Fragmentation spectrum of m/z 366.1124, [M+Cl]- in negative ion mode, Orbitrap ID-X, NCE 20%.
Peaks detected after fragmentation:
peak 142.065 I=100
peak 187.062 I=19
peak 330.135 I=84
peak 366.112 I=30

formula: C19H17N5O
neutral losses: ClH (hydrogen chloride) to 330.135
smiles: O=C(NCCc1nnc2ccccn12)Nc1cccc2ccccc12
